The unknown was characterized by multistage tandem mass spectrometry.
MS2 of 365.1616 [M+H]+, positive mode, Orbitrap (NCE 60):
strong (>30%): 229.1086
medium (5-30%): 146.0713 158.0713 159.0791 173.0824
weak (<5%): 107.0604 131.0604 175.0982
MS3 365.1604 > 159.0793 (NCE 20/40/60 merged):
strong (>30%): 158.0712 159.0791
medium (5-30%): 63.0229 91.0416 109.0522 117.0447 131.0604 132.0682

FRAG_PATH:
C20H21N4O3+ -(C11H12NO3)-> C9H9N3+
formula	C20H20N4O3
smiles	COc1ccc2c(c1)CC(C(=O)NCc1ccnc(-n3ccnc3)c1)CO2
